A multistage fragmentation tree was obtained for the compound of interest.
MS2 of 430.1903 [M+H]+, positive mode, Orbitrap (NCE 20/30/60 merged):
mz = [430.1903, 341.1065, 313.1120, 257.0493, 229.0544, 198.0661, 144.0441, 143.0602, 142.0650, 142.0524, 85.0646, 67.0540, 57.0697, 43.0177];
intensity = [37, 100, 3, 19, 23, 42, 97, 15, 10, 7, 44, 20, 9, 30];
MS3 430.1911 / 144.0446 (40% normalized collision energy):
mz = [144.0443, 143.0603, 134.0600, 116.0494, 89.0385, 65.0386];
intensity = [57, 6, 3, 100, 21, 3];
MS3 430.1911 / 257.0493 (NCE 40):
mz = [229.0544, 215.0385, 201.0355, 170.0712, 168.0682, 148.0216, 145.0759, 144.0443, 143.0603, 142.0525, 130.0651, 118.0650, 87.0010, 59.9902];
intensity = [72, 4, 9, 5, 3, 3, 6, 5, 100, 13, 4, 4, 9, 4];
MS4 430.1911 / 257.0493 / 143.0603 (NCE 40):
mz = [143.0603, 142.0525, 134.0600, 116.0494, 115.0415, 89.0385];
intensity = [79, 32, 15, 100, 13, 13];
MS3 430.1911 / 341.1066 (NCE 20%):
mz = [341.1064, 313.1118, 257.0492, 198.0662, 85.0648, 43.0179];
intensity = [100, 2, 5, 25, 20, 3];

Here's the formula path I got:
C21H28N5O3S+, minus C9H19NO2 gives C12H9N4OS+
C21H28N5O3S+, minus C4H11NO gives C17H17N4O2S+
Determine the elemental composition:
C21H27N5O3S
Tentative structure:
COCCCNC(=O)CSc1nnc(-c2c[nH]c3ccccc23)n1CC1CCCO1
